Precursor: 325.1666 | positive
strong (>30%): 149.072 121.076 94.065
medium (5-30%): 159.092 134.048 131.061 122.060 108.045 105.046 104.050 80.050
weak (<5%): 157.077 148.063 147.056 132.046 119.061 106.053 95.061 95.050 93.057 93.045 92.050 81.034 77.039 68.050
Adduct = [M+H]+
Candidate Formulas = C9H22FN8O2P (+1.8 ppm), C18H20N4O2 (+2.2 ppm), C14H28O6S (-4.1 ppm), C11H25N4O5P (+9.5 ppm), C16H19F3N4 (+9.7 ppm); 34 CHNOPSFCl formulas within 10 ppm
Formula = C18H20N4O2
Precursor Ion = C18H21N4O2+
Fragments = 149.072 C8H9N2O+; 134.048 C7H6N2O+; 122.060 C7H8NO+; 121.076 C7H9N2+; 108.045 C6H6NO+; 104.050 C7H6N+; 94.065 C6H8N+; 80.050 C5H6N+
Smiles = CC1CN(C(=O)C2CC2c2cnn(C)c2)c2ccccc2NC1=O
Instrument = Bruker timsTOF Pro 2
Collision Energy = 40 eV
Ccs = 179.7
